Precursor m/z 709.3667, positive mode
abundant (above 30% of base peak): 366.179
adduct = [2M+Na]+
formula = C19H25N3O3
precursor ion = C38H50N6NaO6+
fragments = 366.179 C19H25N3NaO3+
instrument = Bruker timsTOF Pro 2
collision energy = 20 eV
ccs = 253.0
